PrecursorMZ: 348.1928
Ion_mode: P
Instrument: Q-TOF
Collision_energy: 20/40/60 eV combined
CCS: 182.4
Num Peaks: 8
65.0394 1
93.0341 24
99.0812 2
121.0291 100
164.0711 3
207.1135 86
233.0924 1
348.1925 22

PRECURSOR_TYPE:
[M+H]+
neutral_monoisotopic_mass:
347.1845
Deduce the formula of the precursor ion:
C18H26N3O4+
Product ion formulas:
207.1135 C11H15N2O2+; 121.0291 C7H5O2+; 93.0341 C6H5O+
m/z 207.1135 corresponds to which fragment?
C11H15N2O2+
Anyone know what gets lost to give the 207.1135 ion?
C7H11NO2
Formula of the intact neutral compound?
C18H25N3O4
Equivalents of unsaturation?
8
Which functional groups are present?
amide, phenol, urea, benzene ring, piperazine
Substance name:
4-(3-hydroxybenzoyl)-N-[1-(oxolan-2-yl)ethyl]piperazine-1-carboxamide
In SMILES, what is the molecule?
CC(NC(=O)N1CCN(C(=O)c2cccc(O)c2)CC1)C1CCCO1
